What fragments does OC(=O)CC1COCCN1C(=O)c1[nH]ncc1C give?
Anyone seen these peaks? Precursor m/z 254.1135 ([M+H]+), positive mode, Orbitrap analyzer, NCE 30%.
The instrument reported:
86.0601 [14%] [C4H8NO+] 109.0397 [52%] [C5H5N2O+]
127.0503 [81%] 128.0707 [2%] [C6H10NO2+]
146.0813 [17%] [C6H12NO3+] 152.0819 [7%] [C7H10N3O+]
194.0926 [100%] [C9H12N3O2+] 236.1035 [2%] [C11H14N3O3+]
